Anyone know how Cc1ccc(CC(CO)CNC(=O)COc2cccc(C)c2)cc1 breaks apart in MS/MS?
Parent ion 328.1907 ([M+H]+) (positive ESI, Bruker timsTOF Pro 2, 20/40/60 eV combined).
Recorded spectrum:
TALL (over 30%)	105.070 145.101 310.180
MEDIUM (5 to 30%)	77.040 91.055 103.054 115.055 117.070 121.065 128.063 129.070 130.078 143.085 328.192
SHORT (up to 5%)	79.055 93.070 131.085 149.060 178.086
CCS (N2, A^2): 178.6
